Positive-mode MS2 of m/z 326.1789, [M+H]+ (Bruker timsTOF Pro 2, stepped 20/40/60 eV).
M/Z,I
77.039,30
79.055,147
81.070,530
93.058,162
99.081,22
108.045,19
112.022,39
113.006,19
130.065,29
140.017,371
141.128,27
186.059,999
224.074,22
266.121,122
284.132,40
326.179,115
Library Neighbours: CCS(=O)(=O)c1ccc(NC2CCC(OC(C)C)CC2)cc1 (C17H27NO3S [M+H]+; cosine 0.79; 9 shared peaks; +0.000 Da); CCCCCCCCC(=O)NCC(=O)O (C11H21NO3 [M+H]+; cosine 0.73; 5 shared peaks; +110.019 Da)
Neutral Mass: 325.1712
Candidate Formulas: C17H27NO3S (+1.4 ppm), C18H20FN5 (+4.2 ppm), C10H21F6N5 (+4.6 ppm), C9H24ClN9O2 (-7.8 ppm); 26 CHNOPSFCl formulas within 10 ppm
Formula: C17H27NO3S
Precursor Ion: C17H28NO3S+
Fragments: 186.059 C8H12NO2S+, 140.017 C6H6NOS+, 81.070 C6H9+
Smiles: N(c1ccccc1S(=O)(=O)CC)C1CCC(OC(C)C)CC1
